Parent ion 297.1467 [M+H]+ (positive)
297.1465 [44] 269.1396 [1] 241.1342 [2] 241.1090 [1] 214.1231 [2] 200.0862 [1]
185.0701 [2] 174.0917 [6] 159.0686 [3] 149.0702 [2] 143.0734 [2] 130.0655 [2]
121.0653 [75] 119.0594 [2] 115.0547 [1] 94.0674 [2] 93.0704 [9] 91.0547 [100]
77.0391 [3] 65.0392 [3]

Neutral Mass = 296.1386
Candidate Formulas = C15H16N6O (+2.9 ppm), C14H21ClN4O (-3.3 ppm), C7H17F5N6O (+3.5 ppm), C20H18F2 (+6.0 ppm), C12H26ClN2O2P (-8.8 ppm); 31 CHNOPSFCl formulas within 10 ppm
Formula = C15H16N6O
Fragments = 174.0917 C11H12NO+; 121.0653 C8H9O+; 93.0704 C7H9+; 91.0547 C7H7+
Smiles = COc1ccccc1CN(c1ccc2nnnn2n1)C1CC1
Instrument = Bruker timsTOF Pro 2
Collision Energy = stepped 20/40/60 eV
